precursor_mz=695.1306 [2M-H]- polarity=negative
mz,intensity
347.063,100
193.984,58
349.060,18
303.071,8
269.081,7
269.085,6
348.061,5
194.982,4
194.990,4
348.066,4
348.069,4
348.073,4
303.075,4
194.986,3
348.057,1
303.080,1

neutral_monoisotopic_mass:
348.0699
Empirical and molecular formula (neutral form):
C17H17ClN2O2S
Exercise: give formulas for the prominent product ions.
193.984 C9H5ClNS-
Proposed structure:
O=C(O)C1CC2CCC1N2Cc1nc(-c2cccc(Cl)c2)cs1
What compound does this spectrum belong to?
7-{[4-(3-chlorophenyl)-1,3-thiazol-2-yl]methyl}-7-azabicyclo[2.2.1]heptane-2-carboxylic acid
MS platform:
Bruker timsTOF Pro 2
Which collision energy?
60 eV
CCS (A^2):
258.0
